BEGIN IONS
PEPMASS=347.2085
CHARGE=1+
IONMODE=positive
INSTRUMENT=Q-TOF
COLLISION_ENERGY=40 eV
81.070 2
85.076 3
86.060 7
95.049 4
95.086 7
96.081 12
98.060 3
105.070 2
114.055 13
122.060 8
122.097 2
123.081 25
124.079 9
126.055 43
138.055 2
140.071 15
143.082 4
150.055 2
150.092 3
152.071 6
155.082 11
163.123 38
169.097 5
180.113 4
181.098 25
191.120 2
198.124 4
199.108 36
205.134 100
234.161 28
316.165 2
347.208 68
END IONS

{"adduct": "[M+H]+", "formula": "C18H26N4O3", "groups": "amide; lactam; nitrile", "smiles": "CNC(=O)C1CC(=O)N(C2CN(C(=O)CC3(C#N)CCCCC3)C2)C1"}
